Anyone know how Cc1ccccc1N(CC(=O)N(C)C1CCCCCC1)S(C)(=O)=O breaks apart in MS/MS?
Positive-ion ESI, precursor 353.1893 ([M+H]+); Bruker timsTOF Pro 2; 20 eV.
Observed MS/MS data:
(120.082 31) [C8H10N+],(167.132 5) [C10H17NO+],(178.111 23) [C10H14N2O+],(257.096 9) [C11H17N2O3S+],(274.205 100) [C17H26N2O+],
(353.190 18) [C18H29N2O3S+]
CCS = 182.8
